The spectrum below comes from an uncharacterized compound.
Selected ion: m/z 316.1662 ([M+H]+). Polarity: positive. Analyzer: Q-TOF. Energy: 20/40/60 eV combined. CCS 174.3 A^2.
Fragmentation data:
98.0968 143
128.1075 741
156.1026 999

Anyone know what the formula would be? C17H21N3O3
Report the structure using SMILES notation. C1CCCN(Cc2nc(Cc3ccccc3)no2)C1C(=O)OC
